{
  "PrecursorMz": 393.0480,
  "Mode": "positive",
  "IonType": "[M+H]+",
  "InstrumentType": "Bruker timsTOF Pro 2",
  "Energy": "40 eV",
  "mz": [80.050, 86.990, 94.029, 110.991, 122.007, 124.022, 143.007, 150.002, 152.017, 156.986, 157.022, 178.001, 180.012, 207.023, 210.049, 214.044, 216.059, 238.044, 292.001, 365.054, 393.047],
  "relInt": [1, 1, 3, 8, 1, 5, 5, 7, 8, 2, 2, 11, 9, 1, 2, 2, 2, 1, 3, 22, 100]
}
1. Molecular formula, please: C18H14ClFN2O3S
2. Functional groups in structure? amide; benzene ring; morpholine; furan; thiazole; aryl fluoride; aryl chloride
3. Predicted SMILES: O=C(c1cnc(-c2ccco2)s1)N1CCOC(c2ccc(F)cc2Cl)C1
